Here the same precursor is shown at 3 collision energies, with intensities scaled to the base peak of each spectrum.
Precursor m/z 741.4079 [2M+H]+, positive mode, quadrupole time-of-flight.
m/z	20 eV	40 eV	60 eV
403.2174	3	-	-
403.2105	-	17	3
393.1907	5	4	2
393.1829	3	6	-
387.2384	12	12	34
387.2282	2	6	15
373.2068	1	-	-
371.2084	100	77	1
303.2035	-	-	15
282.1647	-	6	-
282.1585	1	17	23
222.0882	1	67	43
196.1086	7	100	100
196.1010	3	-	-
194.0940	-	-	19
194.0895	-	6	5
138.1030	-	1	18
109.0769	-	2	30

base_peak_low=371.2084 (C20H27N4O3+); base_peak_high=196.1086 (C9H14N3O2+)
FORMULA	C20H26N4O3
SMILES	CCc1ccc(CC)c(NC(=O)C2OCC(=O)N(C)C2c2cnn(C)c2)c1
